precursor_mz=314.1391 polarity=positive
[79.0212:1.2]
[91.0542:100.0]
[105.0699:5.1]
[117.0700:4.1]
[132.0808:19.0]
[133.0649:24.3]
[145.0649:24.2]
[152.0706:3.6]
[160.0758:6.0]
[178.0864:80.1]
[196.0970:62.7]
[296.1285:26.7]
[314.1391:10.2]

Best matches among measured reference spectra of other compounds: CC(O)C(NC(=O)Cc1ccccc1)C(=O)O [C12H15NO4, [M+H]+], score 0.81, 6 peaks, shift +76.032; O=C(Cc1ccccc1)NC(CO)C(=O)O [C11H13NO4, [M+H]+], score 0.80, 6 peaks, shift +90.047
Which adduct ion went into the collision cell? [M+H]+
Monoisotopic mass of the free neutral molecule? 313.1314
Suggest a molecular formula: C18H19NO4
Fragment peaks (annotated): 296.1285 C18H18NO3+; 196.0970 C10H14NO3+; 178.0864 C10H12NO2+; 160.0758 C10H10NO+; 145.0649 C10H9O+; 133.0649 C9H9O+; 132.0808 C9H10N+; 91.0542 C7H7+
Observed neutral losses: H2O (water) to 296.1285
What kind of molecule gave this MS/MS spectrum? Phenylpropanoids and polyketides / Phenylpropanoic acids
What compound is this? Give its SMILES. O=C(O)C(Cc1ccccc1)CN(O)C(=O)Cc1ccccc1
Library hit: CPA inhibitor
MS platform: Orbitrap ID-X
Energy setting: 15% (normalized)
